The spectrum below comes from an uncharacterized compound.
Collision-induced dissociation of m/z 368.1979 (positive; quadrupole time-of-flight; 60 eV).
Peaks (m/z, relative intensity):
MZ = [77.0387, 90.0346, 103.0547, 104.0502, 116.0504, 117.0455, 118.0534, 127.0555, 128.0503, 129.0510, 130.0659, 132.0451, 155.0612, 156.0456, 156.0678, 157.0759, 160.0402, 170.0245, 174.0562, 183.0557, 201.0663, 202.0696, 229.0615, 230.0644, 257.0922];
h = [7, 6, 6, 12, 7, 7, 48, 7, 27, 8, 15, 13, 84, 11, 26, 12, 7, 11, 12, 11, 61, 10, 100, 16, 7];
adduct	[M+H]+
formula	C21H25N3O3
groups	ester; amide; benzene ring; piperidine; pyrazole
smiles	CCOC(=O)c1cnn(-c2ccc(C(=O)N3CCCC4(CC4)C3)cc2)c1C
